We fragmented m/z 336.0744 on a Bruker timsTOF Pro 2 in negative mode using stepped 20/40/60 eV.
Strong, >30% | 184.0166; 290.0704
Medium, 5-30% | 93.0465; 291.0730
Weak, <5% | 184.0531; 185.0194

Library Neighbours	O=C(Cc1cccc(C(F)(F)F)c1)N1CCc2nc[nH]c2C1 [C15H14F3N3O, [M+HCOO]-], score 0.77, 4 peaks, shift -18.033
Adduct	[M+HCOO]-
Formula	C14H14ClN3O2
Precursor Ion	C15H15ClN3O4-
Groups	amide; methoxy; benzene ring; imidazole; aryl chloride
Smiles	COc1cc(Cl)ccc1C(=O)N1CCc2nc[nH]c2C1
Name	5-(4-CHLORO-2-METHOXYBENZOYL)-4,5,6,7-TETRAHYDRO-1H-IMIDAZO[4,5-C]PYRIDINE
